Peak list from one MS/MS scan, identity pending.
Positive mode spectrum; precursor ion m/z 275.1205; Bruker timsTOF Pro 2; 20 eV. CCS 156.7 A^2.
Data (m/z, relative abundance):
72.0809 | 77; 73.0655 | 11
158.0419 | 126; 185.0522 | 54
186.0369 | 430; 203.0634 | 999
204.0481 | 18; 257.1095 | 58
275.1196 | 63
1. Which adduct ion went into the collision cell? [M+H]+
2. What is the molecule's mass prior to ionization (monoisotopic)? 274.1129
3. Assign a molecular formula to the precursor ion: C12H17F2N2O3+
4. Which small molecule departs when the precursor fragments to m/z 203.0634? C4H8O
5. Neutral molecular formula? C12H16F2N2O3
6. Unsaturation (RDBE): 5
7. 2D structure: CC(C)(CO)NC(=O)c1cccc(OCC(F)F)n1
